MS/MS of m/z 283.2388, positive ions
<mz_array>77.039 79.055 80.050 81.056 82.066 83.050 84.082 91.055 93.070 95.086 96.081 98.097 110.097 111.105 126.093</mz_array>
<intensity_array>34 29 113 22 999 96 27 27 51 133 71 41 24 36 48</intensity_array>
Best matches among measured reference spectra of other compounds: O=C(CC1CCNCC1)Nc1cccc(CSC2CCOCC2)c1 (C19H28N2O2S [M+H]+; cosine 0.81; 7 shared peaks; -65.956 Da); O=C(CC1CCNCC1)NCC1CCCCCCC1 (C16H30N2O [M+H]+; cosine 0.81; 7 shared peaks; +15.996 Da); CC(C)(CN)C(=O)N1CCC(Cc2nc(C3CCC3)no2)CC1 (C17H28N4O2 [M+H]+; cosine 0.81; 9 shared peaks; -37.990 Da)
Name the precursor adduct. [M+H]+
Give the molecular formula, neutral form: C16H30N2O2
Determine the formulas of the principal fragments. 96.081 C6H10N+; 95.086 C7H11+; 83.050 C5H7O+; 82.066 C5H8N+; 80.050 C5H6N+
Neutral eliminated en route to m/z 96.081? C10H21NO2
Write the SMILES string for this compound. COC1(C)CC(N(C)C(=O)CC2CCNCC2)C1(C)C
Which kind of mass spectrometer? Bruker timsTOF Pro 2
Which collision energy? 60 eV
CCS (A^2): 173.2
